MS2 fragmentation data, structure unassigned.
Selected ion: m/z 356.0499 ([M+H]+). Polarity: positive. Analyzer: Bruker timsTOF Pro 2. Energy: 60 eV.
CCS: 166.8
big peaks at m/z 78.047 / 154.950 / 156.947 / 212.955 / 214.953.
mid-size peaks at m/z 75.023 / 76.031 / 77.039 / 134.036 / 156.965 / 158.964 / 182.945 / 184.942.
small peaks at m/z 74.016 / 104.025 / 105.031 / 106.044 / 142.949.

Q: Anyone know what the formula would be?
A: C15H18BrNO4
Q: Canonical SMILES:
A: Brc1cc2c(cc1CN1CCOC3CCOCC31)OCO2
